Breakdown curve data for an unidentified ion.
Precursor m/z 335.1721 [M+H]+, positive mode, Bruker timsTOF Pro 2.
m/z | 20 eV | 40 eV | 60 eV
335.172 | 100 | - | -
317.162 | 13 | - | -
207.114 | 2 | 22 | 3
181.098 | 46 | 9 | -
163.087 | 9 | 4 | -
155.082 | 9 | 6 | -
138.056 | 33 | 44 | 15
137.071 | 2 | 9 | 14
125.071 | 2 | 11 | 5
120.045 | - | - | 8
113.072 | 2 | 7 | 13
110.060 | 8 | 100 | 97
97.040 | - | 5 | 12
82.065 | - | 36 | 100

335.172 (C16H23N4O4+) is most intense at low collision energy but is overtaken by 82.065 (C5H8N+) at high collision energy.
{"fragments": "317.162 C16H21N4O3+, 207.114 C11H15N2O2+, 181.098 C9H13N2O2+, 138.056 C7H8NO2+, 137.071 C7H9N2O+, 125.071 C6H9N2O+, 113.072 C5H9N2O+, 110.060 C6H8NO+", "formula": "C16H22N4O4", "smiles": "CCc1nc(C)c(C(=O)NC2COCC2Oc2cnn(CC)c2)o1", "name": "2-ethyl-N-[(3S,4S)-4-[(1-ethyl-1H-pyrazol-4-yl)oxy]oxolan-3-yl]-4-methyl-1,3-oxazole-5-carboxamide"}
